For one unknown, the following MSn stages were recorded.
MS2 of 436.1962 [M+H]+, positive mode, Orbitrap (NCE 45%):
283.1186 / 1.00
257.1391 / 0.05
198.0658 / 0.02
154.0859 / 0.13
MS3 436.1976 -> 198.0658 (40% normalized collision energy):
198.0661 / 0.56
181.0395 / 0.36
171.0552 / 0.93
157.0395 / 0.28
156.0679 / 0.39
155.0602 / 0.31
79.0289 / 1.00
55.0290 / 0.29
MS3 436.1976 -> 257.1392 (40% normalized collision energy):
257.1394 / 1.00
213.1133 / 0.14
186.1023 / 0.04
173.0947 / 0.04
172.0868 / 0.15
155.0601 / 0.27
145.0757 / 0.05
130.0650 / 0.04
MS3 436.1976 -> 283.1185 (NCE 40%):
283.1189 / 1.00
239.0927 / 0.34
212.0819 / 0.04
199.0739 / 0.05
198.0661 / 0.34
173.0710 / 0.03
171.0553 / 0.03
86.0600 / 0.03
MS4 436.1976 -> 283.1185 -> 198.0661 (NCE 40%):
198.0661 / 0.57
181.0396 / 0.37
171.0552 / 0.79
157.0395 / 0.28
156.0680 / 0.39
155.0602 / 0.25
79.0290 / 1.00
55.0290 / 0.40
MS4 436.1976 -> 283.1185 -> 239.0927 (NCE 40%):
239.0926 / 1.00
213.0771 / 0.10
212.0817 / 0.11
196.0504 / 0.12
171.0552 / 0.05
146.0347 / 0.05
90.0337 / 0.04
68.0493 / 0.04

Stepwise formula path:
C23H26N5O4+ -(C12H18N2O3)-> C11H8N3O+
C23H26N5O4+ -(C9H9NO3)-> C14H17N4O+
C23H26N5O4+ -(C8H11NO2)-> C15H15N4O2+ -(C4H7NO)-> C11H8N3O+
C23H26N5O4+ -(C8H11NO2)-> C15H15N4O2+ -(C2H4O)-> C13H11N4O+
Formula: C23H25N5O4
Smiles: COc1cc(NC(=O)Nc2cccc(-c3ccc(N4CCOCC4)nn3)c2)cc(OC)c1
Name: 3-(3,5-DIMETHOXYPHENYL)-1-{3-[6-(MORPHOLIN-4-YL)PYRIDAZIN-3-YL]PHENYL}UREA
